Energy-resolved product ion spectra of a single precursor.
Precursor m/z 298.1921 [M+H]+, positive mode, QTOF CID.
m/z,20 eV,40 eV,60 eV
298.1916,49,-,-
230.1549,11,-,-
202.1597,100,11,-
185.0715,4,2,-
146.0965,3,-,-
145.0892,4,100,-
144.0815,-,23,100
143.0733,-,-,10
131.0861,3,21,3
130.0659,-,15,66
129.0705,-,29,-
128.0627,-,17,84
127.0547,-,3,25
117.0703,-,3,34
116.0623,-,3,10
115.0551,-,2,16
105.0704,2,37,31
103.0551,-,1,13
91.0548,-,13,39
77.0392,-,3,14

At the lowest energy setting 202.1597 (C14H20N+) is the base peak; at the highest, 144.0815 (C10H10N+) is.
For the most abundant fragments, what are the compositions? 230.1549 C15H20NO+; 202.1597 C14H20N+; 145.0892 C10H11N+; 144.0815 C10H10N+; 130.0659 C9H8N+; 103.0551 C8H7+; 91.0548 C7H7+; 77.0392 C6H5+
From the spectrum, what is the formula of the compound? C18H23N3O
Write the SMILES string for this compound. CC(C)CN(C(=O)c1ccc(Cn2ccnc2)cc1)C1CC1
